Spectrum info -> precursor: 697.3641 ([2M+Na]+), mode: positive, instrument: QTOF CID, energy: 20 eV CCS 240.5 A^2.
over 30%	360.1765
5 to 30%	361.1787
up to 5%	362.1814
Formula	C16H26F3NO3
